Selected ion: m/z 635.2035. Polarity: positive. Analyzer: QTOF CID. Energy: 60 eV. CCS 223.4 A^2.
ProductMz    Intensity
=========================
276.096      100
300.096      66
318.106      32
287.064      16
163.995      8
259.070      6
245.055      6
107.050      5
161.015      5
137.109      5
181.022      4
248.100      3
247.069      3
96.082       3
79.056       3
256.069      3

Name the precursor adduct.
[2M+H]+
Uncharged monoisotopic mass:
317.0987
Formula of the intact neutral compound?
C13H14F3N3O3
Major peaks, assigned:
318.106 C13H15F3N3O3+, 300.096 C13H13F3N3O2+, 163.995 C5HF3NO2+
Substructures:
amide, lactam, pyrrolidine, trifluoromethyl
Annotated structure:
CN1CC2CCC(CC1=O)N2C(=O)c1ncoc1C(F)(F)F
Identity:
rac-(1R,6S)-3-methyl-9-[5-(trifluoromethyl)-1,3-oxazole-4-carbonyl]-3,9-diazabicyclo[4.2.1]nonan-4-one
